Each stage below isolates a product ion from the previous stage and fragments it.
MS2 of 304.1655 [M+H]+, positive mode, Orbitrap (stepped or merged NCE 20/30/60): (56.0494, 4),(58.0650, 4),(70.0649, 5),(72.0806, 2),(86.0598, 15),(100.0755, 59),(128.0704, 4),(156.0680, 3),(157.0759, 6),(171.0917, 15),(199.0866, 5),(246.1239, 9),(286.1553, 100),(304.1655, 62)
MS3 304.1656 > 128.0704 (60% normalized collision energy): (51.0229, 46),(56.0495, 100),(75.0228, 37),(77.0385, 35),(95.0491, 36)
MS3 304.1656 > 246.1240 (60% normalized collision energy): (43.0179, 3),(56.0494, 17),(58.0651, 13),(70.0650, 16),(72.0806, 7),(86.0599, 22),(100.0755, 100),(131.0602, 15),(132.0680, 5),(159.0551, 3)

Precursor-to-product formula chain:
C16H22N3O3+ -(C10H12N2O)-> C6H10NO2+
C16H22N3O3+ -(C3H6O)-> C13H16N3O2+
Q: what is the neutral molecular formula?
C16H21N3O3
Connectivity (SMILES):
CCC(O)c1nc2ccccc2n1CC(=O)N1CCOCC1
Molecule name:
2-[2-(1-hydroxypropyl)-1H-benzimidazol-1-yl]-1-(morpholin-4-yl)ethanone
